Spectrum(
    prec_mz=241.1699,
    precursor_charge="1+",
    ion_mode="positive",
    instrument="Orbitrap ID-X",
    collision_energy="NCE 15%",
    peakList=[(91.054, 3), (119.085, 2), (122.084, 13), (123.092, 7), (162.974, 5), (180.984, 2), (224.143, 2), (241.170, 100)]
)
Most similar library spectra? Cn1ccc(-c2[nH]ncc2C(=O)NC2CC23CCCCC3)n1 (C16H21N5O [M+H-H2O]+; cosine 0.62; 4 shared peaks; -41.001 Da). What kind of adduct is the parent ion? [M+H]+. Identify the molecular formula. C16H20N2. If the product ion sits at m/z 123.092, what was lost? C9H10. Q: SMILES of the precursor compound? Cc1ccc(NCCCc2ccccc2)c(N)c1. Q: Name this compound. JSH-23.
